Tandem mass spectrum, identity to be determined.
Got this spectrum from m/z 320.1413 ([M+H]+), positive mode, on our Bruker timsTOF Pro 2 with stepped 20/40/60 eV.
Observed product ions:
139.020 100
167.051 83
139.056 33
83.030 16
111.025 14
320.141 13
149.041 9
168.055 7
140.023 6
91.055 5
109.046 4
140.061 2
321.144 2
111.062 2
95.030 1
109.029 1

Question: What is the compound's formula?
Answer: C16H18FN3O3
Question: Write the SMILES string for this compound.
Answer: CCOc1c(F)cccc1C(=O)N1CCC(c2nc(C)no2)C1
